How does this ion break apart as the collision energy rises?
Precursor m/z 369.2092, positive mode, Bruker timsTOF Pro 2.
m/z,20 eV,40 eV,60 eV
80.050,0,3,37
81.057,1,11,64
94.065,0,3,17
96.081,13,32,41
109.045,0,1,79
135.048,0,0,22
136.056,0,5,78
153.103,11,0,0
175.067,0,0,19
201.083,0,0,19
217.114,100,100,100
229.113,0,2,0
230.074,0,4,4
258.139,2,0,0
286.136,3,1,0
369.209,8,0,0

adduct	[M+H]+
fragments	217.114 C13H14FN2+, 201.083 C12H10FN2+, 175.067 C10H8FN2+, 153.103 C8H13N2O+, 109.045 C7H6F+, 96.081 C6H10N+, 94.065 C6H8N+, 80.050 C5H6N+
formula	C21H25FN4O
smiles	C#CCCN(C)CC(=O)N1CC(C)(C)C1c1nccn1-c1ccc(F)cc1
